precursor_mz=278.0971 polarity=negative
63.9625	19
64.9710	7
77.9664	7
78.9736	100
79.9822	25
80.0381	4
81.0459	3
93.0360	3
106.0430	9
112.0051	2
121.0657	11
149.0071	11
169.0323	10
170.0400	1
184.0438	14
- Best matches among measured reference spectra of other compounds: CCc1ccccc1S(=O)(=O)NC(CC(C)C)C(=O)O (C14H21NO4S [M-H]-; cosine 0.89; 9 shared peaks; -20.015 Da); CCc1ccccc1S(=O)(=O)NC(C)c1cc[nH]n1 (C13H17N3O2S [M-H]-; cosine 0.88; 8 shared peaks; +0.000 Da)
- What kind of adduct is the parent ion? [M-H]-
- If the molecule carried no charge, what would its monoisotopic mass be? 279.1041
- Formulas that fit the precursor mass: C11H11F2N7 (-0.1 ppm), C7H16F3N3O5 (+0.6 ppm), C13H17N3O2S (+0.8 ppm), C10H15F2N3O4 (+4.7 ppm), C15H18ClNO2 (+6.3 ppm); 24 CHNOPSFCl formulas within 10 ppm
- Which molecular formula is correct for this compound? C13H17N3O2S
- Which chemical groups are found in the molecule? sulfonamide; benzene ring; pyrazole
- Any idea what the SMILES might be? CCc1ccccc1S(=O)(=O)NCCc1cn[nH]c1
- Name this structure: 2-ethyl-N-[2-(1H-pyrazol-4-yl)ethyl]benzene-1-sulfonamide
- Instrument: Bruker timsTOF Pro 2
- Collision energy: 60 eV
- Collision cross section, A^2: 164.1
